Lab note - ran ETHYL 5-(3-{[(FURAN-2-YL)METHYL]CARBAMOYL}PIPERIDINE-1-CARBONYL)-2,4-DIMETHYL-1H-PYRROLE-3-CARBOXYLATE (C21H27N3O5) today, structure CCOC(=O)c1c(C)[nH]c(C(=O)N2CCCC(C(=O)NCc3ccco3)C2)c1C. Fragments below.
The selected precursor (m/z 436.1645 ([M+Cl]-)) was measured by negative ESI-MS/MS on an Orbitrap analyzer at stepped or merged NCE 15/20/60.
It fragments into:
{41.9980, 7} CNO- | {94.0655, 4} C6H8N- | {96.0448, 4} C5H6NO- | {137.0713, 8} | {166.0864, 24} | {181.0608, 5} | {209.0921, 45} | {400.1876, 100} C21H26N3O5-
